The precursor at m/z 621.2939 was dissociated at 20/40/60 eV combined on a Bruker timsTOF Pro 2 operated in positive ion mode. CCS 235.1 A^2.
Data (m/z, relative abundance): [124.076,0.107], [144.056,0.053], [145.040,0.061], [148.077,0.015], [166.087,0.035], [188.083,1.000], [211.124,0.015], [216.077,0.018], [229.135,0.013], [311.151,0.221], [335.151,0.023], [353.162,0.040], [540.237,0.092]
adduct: [2M+H]+
formula: C17H18N4O2
smiles: Cn1cccc1C1COCCN1C(=O)c1n[nH]c2ccccc12
name: 3-[3-(1-methyl-1H-pyrrol-2-yl)morpholine-4-carbonyl]-1H-indazole
